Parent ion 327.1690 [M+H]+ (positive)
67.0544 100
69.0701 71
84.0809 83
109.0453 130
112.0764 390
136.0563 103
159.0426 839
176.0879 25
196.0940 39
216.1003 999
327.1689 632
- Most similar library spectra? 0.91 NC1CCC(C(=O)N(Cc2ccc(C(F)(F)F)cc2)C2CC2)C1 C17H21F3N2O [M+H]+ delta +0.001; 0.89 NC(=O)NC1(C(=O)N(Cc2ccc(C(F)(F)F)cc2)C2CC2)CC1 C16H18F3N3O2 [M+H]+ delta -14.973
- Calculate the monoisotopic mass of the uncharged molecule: 326.1606
- Possible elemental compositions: C17H21F3N2O (+3.5 ppm), C14H25F3N2OS (-6.9 ppm), C14H22N4O5 (+8.3 ppm), C9H23FN8O2S (-9.7 ppm); 39 CHNOPSFCl formulas within 10 ppm
- State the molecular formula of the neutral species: C17H21F3N2O
- Which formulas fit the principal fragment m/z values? 216.1003 C11H13F3N+, 159.0426 C8H6F3+, 112.0764 C6H10NO+, 109.0453 C7H6F+, 84.0809 C5H10N+, 69.0701 C5H9+, 67.0544 C5H7+
- Any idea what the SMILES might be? NC1CCC(C(=O)N(Cc2ccccc2C(F)(F)F)C2CC2)C1
- MS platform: Bruker timsTOF Pro 2
- Collision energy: 20/40/60 eV combined
- CCS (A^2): 171.0
